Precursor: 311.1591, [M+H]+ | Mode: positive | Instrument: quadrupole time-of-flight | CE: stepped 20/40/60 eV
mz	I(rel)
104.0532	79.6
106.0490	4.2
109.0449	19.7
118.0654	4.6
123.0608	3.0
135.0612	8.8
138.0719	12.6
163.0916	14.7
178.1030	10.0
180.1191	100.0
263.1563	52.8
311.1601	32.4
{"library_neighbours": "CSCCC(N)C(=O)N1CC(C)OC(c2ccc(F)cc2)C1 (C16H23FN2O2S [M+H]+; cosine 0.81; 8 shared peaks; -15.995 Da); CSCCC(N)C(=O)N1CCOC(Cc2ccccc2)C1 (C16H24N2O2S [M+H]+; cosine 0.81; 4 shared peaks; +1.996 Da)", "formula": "C16H23FN2OS", "fragments": "263.1563 C15H20FN2O+; 180.1191 C11H15FN+; 163.0916 C11H12F+; 109.0449 C7H6F+; 104.0532 C4H10NS+", "smiles": "CSCCC(N)C(=O)N1CC(c2ccc(F)cc2)CC1C"}
